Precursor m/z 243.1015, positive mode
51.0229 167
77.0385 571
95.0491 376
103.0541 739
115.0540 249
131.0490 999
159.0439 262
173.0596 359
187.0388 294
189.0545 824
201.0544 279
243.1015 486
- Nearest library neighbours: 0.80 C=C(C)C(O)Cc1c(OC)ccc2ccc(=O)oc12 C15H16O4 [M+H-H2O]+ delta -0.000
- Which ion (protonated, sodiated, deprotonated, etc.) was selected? [M+H-2H2O]+
- Exact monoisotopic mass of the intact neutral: 278.1154
- Which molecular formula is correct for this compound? C15H18O5
- Fragmentation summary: 189.0545 C11H9O3+; 131.0490 C9H7O+; 103.0541 C8H7+
- What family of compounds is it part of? Phenylpropanoids and polyketides / Coumarins and derivatives
- Biosynthetic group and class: Shikimates and Phenylpropanoids; Coumarins; Simple coumarins
- Groups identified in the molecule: alcohol; methoxy; benzene ring
- SMILES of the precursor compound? OC(Cc1c(OC)ccc2ccc(=O)oc12)C(C)(C)O
- Compound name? Meranzin
- MS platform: Orbitrap ID-X, MSn scans merged into one pseudo-MS2
- Collision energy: NCE 20/30/40/60 merged
